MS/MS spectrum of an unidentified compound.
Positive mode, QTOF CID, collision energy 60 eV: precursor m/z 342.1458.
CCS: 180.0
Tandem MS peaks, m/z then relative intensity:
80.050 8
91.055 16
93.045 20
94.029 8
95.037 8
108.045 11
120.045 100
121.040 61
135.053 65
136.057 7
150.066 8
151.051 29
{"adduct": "[M+H]+", "precursor_ion": "C18H20N3O4+", "fragments": "121.040 C6H5N2O+, 108.045 C6H6NO+, 93.045 C5H5N2+, 91.055 C7H7+, 80.050 C5H6N+", "formula": "C18H19N3O4", "smiles": "COc1cnccc1-c1noc(CC(O)COCc2ccccc2)n1"}
